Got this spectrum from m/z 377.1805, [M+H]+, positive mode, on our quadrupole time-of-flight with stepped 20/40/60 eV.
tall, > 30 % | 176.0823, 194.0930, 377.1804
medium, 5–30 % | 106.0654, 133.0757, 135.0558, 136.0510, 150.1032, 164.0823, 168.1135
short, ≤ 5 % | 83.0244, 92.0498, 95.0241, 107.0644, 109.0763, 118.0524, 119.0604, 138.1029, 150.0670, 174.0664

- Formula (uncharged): C16H23F3N4O3
- SMILES: Cn1nc(C2CCCO2)cc1NC(=O)NC(CC1CCCO1)C(F)(F)F
- Proper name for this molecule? 3-[1-methyl-3-(oxolan-2-yl)-1H-pyrazol-5-yl]-1-[1,1,1-trifluoro-3-(oxolan-2-yl)propan-2-yl]urea
